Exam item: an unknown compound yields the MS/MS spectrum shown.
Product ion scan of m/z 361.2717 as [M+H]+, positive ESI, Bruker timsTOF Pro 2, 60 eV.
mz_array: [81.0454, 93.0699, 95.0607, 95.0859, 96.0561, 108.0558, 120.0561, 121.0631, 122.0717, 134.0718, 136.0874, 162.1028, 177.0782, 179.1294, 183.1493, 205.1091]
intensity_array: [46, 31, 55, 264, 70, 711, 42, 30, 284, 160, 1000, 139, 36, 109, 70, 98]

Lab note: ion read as [M+H]+, so M = 361.2717 - 1.0073 = 360.2644 Da.
Only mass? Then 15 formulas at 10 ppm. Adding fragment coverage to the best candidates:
C21H35F3O +1.2 ppm, 52%
C19H32N6O +1.8 ppm, 100%
C18H36N2O5 +5.6 ppm, 21%
C23H36O3 -5.6 ppm, 63%
C19H37FN2OS +9.3 ppm, 61%
C19H32N6O accounts for m/z 179.1294 as C9H15N4+, something the runner-up C23H36O3 cannot do.
Formula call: C19H32N6O | +1.8 ppm | RDBE 7
Candidate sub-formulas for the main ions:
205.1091 C10H13N4O+, loss of C9H20N2
183.1493 C10H19N2O+, loss of C9H14N4
179.1294 C9H15N4+, loss of C10H18N2O
162.1028 C9H12N3+, loss of C10H21N3O
136.0874 C7H10N3+, loss of C12H23N3O
134.0718 C7H8N3+, loss of C12H25N3O
122.0717 C6H8N3+, loss of C13H25N3O
108.0558 C5H6N3+, loss of C14H27N3O
95.0859 C7H11+, loss of C12H22N6O
Product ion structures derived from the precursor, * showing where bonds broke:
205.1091 *C(=O)N1CCCN(c2cccnn2)CC1
183.1493 *C(=O)NC1CCC(CN(C)C)CC1
179.1294 *N1CCCN(c2cccnn2)CC1
162.1028 *CCCN(CC*)c1cccnn1
Assigned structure CN(C)CC1CCC(NC(=O)N2CCCN(c3cccnn3)CC2)CC1; molecular formula C19H32N6O.
Any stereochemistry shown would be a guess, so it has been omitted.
